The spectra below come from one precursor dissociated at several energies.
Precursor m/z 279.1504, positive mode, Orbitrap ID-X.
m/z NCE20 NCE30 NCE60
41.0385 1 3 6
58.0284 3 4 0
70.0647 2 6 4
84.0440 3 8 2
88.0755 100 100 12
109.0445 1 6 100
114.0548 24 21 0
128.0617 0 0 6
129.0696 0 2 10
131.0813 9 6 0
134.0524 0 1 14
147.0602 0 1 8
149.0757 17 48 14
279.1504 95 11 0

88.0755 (C4H10NO+) is most intense at low collision energy but is overtaken by 109.0445 (C7H6F+) at high collision energy.
ADDUCT: [M+H]+
FRAGMENTS: 149.0757 C10H10F+; 134.0524 C9H7F+; 129.0696 C10H9+; 114.0548 C5H8NO2+; 109.0445 C7H6F+; 88.0755 C4H10NO+
FORMULA: C15H19FN2O2
SMILES: O=C(NC1CC(c2ccccc2F)C1)N1CC(CO)C1
